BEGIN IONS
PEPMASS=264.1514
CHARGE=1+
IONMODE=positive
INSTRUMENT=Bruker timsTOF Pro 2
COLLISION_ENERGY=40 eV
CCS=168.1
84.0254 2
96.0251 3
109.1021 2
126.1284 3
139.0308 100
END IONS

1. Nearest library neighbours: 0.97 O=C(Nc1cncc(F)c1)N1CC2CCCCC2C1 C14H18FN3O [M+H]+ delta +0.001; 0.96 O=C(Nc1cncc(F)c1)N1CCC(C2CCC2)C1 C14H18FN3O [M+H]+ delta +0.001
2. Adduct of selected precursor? [M+H]+
3. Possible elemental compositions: C16H22ClN (+0.2 ppm), C11H19F2N3O2 (-1.6 ppm), C14H18FN3O (+2.8 ppm), C17H17N3 (+7.1 ppm); 10 CHNOPSFCl formulas within 10 ppm
4. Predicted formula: C14H18FN3O
5. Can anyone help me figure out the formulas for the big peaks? 139.0308 C6H4FN2O+
6. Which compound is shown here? N-(5-fluoropyridin-3-yl)-2-azaspiro[4.4]nonane-2-carboxamide
7. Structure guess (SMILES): N1(C(=O)Nc2cncc(F)c2)CCC2(CCCC2)C1
